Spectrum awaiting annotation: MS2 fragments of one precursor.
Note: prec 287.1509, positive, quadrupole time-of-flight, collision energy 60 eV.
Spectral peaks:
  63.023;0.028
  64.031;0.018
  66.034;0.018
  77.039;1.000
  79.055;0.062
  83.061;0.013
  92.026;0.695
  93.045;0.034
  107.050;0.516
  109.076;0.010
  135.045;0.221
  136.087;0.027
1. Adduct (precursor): [M+H]+
2. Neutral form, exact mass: 286.1430
3. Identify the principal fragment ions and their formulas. 135.045 C8H7O2+; 107.050 C7H7O+; 93.045 C5H5N2+; 92.026 C4H2N3+; 79.055 C6H7+; 77.039 C6H5+
4. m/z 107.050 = C7H7O+
5. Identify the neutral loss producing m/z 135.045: C7H12N4
6. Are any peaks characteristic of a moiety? 135.045 = methylenedioxybenzyl or methoxybenzoyl; 77.039 = phenyl
7. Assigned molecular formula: C15H18N4O2
8. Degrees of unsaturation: 9
9. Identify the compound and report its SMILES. COc1cccc(C(=O)NCCNc2cncc(C)n2)c1
